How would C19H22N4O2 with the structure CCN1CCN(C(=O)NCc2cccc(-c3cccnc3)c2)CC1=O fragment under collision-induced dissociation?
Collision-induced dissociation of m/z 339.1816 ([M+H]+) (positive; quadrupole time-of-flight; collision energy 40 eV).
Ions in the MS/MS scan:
strong (>30%): 168.081
medium (5-30%): 127.087 167.073 211.087
weak (<5%): 72.081 99.092 101.107 129.102 141.071
CCS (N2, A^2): 174.2
